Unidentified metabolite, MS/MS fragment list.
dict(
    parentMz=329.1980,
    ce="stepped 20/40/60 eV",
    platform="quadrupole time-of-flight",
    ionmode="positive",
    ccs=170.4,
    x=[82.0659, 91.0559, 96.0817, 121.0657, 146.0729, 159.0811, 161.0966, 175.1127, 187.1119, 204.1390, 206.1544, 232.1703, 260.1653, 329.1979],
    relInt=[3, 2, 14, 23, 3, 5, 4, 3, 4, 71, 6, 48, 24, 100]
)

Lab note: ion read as [M+H]+, so M = 329.1980 - 1.0073 = 328.1907 Da.
Tolerance 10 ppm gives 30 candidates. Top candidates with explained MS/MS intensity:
C11H24N10S +0.3 ppm, 100%
C18H24N4O2 +2.4 ppm, 100%
C13H25ClN8 +5.0 ppm, 100%
C11H21FN10O +7.1 ppm, 100%
Equal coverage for C18H24N4O2 and C11H24N10S in the MS/MS; the formula we report is C18H24N4O2 (+2.4 ppm, RDBE 9).
Product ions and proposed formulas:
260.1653 C16H22NO2+, loss of C2H3N3
232.1703 C15H22NO+, loss of C3H3N3O
206.1544 C13H20NO+, loss of C5H5N3O
204.1390 C13H18NO+, loss of C5H7N3O
159.0811 C11H11O+, loss of C7H14N4O
121.0657 C8H9O+, loss of C10H16N4O; methoxybenzyl
96.0817 C6H10N+, loss of C12H15N3O2
Fragment-to-structure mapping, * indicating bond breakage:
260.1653 *C(C)C(=O)N1CCC(Cc2ccc(OC)cc2)CC1
232.1703 *c1ccc(CC2CCN(C(=O)C(*)C)CC2)cc1
206.1544 *N1CCC(Cc2ccc(OC)cc2)CC1
204.1390 *N1CCC(Cc2ccc(OC)cc2)CC1
The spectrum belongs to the C18H24N4O2 compound COc1ccc(CC2CCN(C(=O)C(C)n3cncn3)CC2)cc1.
